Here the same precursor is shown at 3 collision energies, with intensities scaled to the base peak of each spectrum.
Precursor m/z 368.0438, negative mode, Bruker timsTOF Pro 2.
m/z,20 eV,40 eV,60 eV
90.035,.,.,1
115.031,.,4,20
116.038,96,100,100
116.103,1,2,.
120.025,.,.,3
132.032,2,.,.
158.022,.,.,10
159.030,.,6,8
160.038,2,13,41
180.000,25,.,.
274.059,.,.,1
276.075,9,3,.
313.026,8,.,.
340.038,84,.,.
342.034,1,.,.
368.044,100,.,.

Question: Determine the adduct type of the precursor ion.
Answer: [M-H]-
Question: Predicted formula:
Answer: C14H10F3N5O2S
Question: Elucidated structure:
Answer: O=S(=O)(Nc1cccc(C(F)(F)F)c1)c1cccc(-n2cnnn2)c1
